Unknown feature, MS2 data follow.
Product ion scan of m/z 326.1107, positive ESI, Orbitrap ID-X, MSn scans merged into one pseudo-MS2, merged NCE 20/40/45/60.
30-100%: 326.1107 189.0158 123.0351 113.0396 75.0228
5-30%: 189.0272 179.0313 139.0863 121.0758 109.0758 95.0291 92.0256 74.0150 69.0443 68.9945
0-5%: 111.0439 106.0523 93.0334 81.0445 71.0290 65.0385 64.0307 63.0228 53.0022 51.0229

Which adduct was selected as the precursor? [M+H]+
Top-ranked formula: C15H14F3N3O2
Which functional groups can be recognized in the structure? amide; benzene ring; imidazole; trifluoromethyl
What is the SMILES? C1(Cn2ccnc2)CN(C(=O)c2cccc(OC(F)(F)F)c2)C1
Library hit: 1-({1-[3-(trifluoromethoxy)benzoyl]azetidin-3-yl}methyl)-1H-imidazole
